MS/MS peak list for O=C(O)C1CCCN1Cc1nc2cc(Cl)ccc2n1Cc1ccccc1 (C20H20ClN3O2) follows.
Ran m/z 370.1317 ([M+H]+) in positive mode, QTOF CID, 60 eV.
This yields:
70.066:122[C4H8N+] 91.055:770[C7H7+] 99.000:25 100.076:680[C5H10NO+] 126.012:25 128.071:223[C6H10NO2+] 165.022:30[C8H6ClN2+] 177.022:50[C9H6ClN2+] 204.081:25[C15H10N+] 205.077:98[C14H9N2+] 218.085:341 219.092:354[C15H11N2+] 240.046:214 252.044:22 253.054:999[C15H10ClN2+] 255.069:233[C15H12ClN2+]
CCS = 187.6
